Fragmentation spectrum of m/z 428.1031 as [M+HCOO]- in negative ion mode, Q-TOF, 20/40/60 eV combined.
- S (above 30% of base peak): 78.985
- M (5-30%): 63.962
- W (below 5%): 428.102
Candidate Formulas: C18H17N5O3S (-0.8 ppm), C16H19F5NO2P (-6.4 ppm), C9H20ClF2N5O7 (+7.7 ppm), C18H17F4N3S (-7.9 ppm), C15H20F3NO5S (+9.1 ppm); 141 CHNOPSFCl formulas within 10 ppm
Formula: C18H17N5O3S
Precursor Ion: C19H18N5O5S-
Groups: nitrile; sulfonamide; pyridine; pyrimidine
Smiles: CS(=O)(=O)N1CCc2c(ncn(Cc3cn4ccccc4c3C#N)c2=O)C1
Name: 2-({7-methanesulfonyl-4-oxo-3H,4H,5H,6H,7H,8H-pyrido[3,4-d]pyrimidin-3-yl}methyl)indolizine-1-carbonitrile
